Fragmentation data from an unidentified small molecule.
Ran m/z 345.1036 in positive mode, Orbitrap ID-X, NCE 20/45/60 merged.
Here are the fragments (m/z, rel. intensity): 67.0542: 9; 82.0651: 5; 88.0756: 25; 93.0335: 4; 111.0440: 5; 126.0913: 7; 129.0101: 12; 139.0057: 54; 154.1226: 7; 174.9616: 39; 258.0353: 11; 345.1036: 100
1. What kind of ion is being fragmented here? [M+H]+
2. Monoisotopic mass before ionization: 344.0961
3. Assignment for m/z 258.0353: C11H13ClNO2S+
4. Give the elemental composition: C15H21ClN2O3S
5. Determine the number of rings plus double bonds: 6
6. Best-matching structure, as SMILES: O=S(=O)(NCC1(N2CCOCC2)CCC1)c1ccccc1Cl
